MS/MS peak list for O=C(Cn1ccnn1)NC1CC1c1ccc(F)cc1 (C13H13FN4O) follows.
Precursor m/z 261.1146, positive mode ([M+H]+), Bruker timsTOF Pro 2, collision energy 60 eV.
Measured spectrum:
ions = {
    103.0556: 100,
    109.0460: 84,
    77.0399: 62,
    133.0461: 52,
    115.0553: 48,
    83.0311: 22,
    135.0530: 18,
    123.0617: 15
}
CCS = 168.4
